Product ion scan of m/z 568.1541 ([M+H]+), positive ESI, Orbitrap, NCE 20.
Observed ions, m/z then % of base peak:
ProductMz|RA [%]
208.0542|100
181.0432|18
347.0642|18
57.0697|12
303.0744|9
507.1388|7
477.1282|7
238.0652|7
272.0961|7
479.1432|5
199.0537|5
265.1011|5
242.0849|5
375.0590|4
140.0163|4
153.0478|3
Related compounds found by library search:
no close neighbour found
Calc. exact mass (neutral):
567.1458
Neutral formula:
C23H29N5O8S2
Main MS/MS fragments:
507.1388 C22H27N4O6S2+; 479.1432 C21H27N4O5S2+; 477.1282 C21H25N4O5S2+; 303.0744 C14H15N4S2+; 208.0542 C9H10N3OS+; 199.0537 C8H11N2O2S+; 181.0432 C8H9N2OS+; 57.0697 C4H9+
Which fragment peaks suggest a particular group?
57.0697 = butyl cation
How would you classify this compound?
Beta lactams
Name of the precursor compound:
Cefcapene pivoxil
Candidate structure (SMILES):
CCC=C(C(=O)NC1C(=O)N2C(C(=O)OCOC(=O)C(C)(C)C)=C(COC(N)=O)CSC12)c1csc(N)n1
